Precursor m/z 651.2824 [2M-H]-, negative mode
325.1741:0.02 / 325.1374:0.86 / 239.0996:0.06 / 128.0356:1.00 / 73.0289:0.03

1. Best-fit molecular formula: C16H20F2N2O3
2. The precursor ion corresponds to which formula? C32H39F4N4O6-
3. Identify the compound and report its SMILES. CC(CNC(=O)N1CCC(c2cccc(F)c2F)CC1)C(=O)O
4. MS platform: Bruker timsTOF Pro 2
5. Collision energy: 60 eV
6. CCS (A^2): 241.2
